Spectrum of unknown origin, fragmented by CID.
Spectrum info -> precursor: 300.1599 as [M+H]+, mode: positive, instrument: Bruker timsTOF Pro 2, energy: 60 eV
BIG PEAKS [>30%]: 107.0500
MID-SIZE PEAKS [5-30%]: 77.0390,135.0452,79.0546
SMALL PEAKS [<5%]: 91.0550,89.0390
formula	C18H21NO3
smiles	CN(Cc1ccc(C(=O)O)cc1)C(=O)C1C2C3CCC(C3)C12
